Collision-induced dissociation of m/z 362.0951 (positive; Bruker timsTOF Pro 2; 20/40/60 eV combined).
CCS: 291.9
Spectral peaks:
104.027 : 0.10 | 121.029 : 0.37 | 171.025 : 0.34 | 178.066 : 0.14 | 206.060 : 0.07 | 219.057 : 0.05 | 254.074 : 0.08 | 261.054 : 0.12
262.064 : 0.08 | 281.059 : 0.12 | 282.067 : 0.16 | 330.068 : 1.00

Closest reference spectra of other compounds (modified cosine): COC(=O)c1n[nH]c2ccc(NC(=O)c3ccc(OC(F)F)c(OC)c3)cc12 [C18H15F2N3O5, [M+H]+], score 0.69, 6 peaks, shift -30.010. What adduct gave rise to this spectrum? [M+H]+. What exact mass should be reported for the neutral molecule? 361.0874. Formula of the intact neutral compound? C17H13F2N3O4. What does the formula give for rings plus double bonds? 12. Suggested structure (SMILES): O(c1ccc(C(=O)Nc2ccc3[nH]nc(C(=O)OC)c3c2)cc1)C(F)F.
